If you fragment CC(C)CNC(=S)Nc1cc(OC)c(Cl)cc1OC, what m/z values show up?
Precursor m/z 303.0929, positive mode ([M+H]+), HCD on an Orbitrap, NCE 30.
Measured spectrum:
57.070 30 C4H9+
59.990 6 CH2NS+
74.096 10 C4H12N+
116.053 5 C5H10NS+
153.078 5
173.024 36 C7H8ClNO2+
188.047 100 C8H11ClNO2+
214.980 5 C8H6ClNO2S+
